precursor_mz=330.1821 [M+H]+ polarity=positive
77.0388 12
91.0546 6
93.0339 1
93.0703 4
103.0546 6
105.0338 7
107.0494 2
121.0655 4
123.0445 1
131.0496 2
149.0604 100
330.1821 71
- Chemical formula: C18H23N3O3
- Hallmark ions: 91.0546 = benzyl/tropylium; 77.0388 = phenyl
- In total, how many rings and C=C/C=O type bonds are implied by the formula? 9
- Any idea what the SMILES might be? Cc1nnc(CC2CCC(NCc3cccc4c3OCCO4)C2)o1
- Instrument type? Bruker timsTOF Pro 2
- CE: 20/40/60 eV combined
- Collision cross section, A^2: 173.0
